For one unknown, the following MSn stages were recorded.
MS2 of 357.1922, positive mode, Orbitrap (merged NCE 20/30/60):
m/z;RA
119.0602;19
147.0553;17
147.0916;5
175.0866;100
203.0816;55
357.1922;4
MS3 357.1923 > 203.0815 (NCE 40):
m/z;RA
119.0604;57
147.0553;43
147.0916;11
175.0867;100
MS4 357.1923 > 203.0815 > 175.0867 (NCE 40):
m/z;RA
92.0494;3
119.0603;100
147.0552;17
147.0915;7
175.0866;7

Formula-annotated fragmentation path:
C19H25N4O3+ -(C8H14N2O)-> C11H11N2O2+ -(CO)-> C10H11N2O+
1. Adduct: [M+H]+
2. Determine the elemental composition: C19H24N4O3
3. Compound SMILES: CCn1c(=O)n(CC(=O)N2CCCC3C(=O)N(C)CC32)c2ccccc21
